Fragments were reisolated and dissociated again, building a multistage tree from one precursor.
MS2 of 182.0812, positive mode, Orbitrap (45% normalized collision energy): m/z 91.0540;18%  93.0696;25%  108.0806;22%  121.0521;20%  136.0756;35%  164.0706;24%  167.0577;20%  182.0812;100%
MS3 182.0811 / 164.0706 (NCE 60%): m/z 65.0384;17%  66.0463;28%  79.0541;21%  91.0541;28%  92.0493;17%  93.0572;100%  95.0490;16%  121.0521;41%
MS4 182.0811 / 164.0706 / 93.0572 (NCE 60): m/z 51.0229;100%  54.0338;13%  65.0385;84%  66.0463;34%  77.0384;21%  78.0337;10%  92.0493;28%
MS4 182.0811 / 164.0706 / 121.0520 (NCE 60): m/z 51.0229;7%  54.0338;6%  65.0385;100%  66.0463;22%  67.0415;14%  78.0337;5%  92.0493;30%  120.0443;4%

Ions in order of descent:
C9H12NO3+, minus H2O gives C9H10NO2+, minus C3H3O2 gives C6H7N+
C9H12NO3+, minus H2O gives C9H10NO2+, minus C2H3O gives C7H7NO+
- In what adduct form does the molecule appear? [M+H]+
- Which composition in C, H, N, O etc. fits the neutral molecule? C9H11NO3
- Identify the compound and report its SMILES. CC(C)c1ccc(C(=O)O)c(=O)[nH]1
